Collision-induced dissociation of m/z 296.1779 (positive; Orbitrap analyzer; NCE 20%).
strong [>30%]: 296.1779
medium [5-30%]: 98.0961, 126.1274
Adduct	[M+H]+
Formula	C17H26ClNO
Fragments	126.1274 C8H16N+; 98.0961 C6H12N+
Class	Benzene and substituted derivatives / Halobenzenes
Smiles	Clc1ccc(CCCOCCCN2CCCCC2)cc1
Name	Pitolisant
